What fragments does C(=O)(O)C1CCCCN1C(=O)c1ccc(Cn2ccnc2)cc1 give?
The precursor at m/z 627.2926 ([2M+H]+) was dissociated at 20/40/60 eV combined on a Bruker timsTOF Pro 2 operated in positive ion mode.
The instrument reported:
128.073: 26 | 185.072: 36 | 202.122: 69 | 218.118: 34 | 246.113: 361 | 314.150: 1000
Collision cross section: 241.3
